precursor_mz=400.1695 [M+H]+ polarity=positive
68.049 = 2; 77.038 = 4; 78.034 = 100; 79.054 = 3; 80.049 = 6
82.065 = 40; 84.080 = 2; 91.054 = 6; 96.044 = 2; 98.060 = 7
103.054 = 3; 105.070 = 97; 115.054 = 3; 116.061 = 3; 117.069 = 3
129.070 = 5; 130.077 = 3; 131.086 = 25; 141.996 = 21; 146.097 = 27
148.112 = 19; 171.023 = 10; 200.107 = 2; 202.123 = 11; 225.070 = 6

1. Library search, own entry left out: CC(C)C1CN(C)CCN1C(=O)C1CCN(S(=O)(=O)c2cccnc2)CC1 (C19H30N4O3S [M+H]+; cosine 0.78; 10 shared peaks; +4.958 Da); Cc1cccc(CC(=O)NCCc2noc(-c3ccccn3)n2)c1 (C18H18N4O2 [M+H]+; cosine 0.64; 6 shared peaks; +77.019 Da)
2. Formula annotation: C21H25N3O3S
3. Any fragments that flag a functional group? 91.054 = benzyl/tropylium
4. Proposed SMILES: O=C(C1CCN(S(=O)(=O)c2cccnc2)CC1)N1CCCc2ccccc2C1
5. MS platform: Bruker timsTOF Pro 2
6. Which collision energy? 60 eV
7. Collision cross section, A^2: 184.4
